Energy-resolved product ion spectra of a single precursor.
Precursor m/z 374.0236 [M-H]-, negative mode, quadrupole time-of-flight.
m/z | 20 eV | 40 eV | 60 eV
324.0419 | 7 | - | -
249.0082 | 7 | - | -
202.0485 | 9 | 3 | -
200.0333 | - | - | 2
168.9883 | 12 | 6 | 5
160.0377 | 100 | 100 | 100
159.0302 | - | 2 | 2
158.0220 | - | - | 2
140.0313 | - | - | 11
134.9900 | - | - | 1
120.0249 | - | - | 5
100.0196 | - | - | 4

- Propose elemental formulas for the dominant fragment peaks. 168.9883 C8H6ClS-; 160.0377 C7H5F3N-; 140.0313 C7H4F2N-
- Provide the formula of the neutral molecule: C16H13ClF3NO2S
- Enter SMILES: O=C(CS(=O)Cc1ccc(Cl)cc1)Nc1ccc(C(F)(F)F)cc1
